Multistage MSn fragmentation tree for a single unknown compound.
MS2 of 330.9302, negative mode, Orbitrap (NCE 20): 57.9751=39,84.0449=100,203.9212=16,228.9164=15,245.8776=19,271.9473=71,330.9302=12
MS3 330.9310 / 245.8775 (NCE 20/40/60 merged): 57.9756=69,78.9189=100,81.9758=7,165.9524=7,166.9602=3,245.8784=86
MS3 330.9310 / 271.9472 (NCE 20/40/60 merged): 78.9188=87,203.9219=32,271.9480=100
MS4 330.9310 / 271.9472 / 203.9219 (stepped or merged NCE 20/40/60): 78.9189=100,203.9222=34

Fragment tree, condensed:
C11H9BrClN2OS-, minus C4H7NO gives C7H2BrClNS-
C11H9BrClN2OS-, minus CHNS gives C10H8BrClNO-, minus C4H4O gives C6H4BrClN-
Which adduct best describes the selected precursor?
[M-H]-
Candidate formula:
C11H10BrClN2OS
Which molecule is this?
N-[(4-bromo-3-chlorophenyl)carbamothioyl]cyclopropanecarboxamide
Give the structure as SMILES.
O=C(NC(=S)Nc1ccc(Br)c(Cl)c1)C1CC1
